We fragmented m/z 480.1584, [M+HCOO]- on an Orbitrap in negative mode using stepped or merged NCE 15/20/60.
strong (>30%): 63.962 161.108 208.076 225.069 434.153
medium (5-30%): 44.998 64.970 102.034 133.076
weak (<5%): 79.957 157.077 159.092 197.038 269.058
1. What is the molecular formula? C24H25N3O3S
2. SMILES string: Cc1ccc(N2CCCS2(=O)=O)cc1NC(=O)NC(c1ccccc1)c1ccccc1
